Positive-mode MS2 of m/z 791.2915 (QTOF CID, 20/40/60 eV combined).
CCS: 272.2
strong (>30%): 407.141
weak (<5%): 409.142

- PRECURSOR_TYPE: [2M+Na]+
- Neutral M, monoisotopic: 384.1508
- Provide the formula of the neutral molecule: C21H24N2O3S
